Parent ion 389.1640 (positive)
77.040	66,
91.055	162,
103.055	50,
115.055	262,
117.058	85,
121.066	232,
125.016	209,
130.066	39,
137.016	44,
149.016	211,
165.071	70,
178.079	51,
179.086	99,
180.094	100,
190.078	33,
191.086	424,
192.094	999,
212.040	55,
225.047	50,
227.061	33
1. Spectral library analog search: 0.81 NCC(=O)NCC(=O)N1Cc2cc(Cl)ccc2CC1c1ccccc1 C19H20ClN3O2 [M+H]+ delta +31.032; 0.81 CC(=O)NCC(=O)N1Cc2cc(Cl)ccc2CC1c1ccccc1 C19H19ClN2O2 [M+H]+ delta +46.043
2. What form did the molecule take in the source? [M+H]+
3. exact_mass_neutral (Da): 388.1554
4. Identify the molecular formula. C21H25ClN2O3
5. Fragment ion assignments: 149.016 C9H6Cl+, 137.016 C8H6Cl+, 125.016 C7H6Cl+, 121.066 C8H9O+, 117.058 C8H7N+, 103.055 C8H7+, 91.055 C7H7+, 77.040 C6H5+
6. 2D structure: COC(C(=O)NCC(c1ccc(Cl)cc1)N1CCOCC1)c1ccccc1
7. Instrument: Bruker timsTOF Pro 2
8. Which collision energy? 60 eV
9. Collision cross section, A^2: 191.6
